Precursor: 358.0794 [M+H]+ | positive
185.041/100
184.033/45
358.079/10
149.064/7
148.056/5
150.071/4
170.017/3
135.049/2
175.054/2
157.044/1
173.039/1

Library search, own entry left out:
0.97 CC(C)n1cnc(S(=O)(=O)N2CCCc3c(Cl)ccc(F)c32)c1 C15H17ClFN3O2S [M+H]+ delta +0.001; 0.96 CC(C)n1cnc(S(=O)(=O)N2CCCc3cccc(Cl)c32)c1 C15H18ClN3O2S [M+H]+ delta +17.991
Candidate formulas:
C8H17ClFN9S2 (+0.1 ppm), C9H16ClF4N3O5 (+1.9 ppm), C15H17ClFN3O2S (+2.0 ppm), C11H15F3N3O5P (+5.5 ppm); 115 CHNOPSFCl formulas within 10 ppm
Candidate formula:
C15H17ClFN3O2S
SMILES:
CC(C)n1cnc(S(=O)(=O)N2CCCc3cc(Cl)cc(F)c32)c1
Identify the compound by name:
6-chloro-8-fluoro-1-{[1-(propan-2-yl)-1H-imidazol-4-yl]sulfonyl}-1,2,3,4-tetrahydroquinoline
MS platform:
Bruker timsTOF Pro 2
Which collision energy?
20/40/60 eV combined
Collision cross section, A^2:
180.2
